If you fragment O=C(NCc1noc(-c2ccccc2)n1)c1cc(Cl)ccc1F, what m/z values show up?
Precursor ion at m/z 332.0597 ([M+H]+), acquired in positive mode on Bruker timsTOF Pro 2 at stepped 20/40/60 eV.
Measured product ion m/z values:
77.0393 4
105.0341 19
108.9845 6 C6H2Cl+
128.9908 30 C6H3ClF+
156.9865 100 C7H3ClFO+
186.0123 3 C8H6ClFNO+
210.0237 4 C9H6ClFN3+
314.0502 5 C16H10ClFN3O+
332.0609 7 C16H12ClFN3O2+
